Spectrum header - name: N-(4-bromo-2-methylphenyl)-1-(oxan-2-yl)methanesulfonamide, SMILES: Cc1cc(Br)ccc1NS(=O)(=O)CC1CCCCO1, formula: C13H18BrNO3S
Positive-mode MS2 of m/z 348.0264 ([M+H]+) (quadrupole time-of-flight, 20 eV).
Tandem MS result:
81.070[24] C6H9+,97.065[5] C6H9O+,99.081[6] C6H11O+,163.043[26] C6H11O3S+,184.984[100] C7H8BrN+,197.991[3],199.990[3],205.146[13],284.064[27],348.027[16] C13H19BrNO3S+
